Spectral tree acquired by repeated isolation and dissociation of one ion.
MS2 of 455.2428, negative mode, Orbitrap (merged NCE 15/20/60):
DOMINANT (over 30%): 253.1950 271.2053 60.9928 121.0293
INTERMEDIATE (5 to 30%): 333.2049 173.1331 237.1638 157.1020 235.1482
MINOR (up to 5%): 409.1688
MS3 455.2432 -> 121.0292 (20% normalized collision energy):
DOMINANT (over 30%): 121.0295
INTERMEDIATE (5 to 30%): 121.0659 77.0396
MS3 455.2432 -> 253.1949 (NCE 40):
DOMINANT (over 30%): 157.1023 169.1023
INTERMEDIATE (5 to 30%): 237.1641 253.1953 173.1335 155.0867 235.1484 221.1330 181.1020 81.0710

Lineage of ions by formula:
C27H35O6- -(C20H30O4)-> C7H5O2-
C27H35O6- -(C8H10O6)-> C19H25-
Q: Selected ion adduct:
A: [M-H]-
Q: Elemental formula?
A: C27H36O6
Q: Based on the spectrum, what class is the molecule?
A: Lipids and lipid-like molecules > Prenol lipids > Diterpenoids
Q: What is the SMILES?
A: C=C1C(O)C(OC(=O)c2ccccc2)C2C(C)(C(=O)O)CCCC2(C)C1CCC(C)=CCO
